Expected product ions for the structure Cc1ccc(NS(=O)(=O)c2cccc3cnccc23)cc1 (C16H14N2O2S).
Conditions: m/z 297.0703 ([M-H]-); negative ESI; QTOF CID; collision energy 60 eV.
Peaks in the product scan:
strong: 106.067 [C7H8N-], 231.093
medium: 105.059 [C7H7N-], 143.061, 144.045, 230.084, 104.051 [C7H6N-], 116.049
weak: 128.050 [C9H6N-], 217.075, 141.045, 144.052
Collision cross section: 167.1
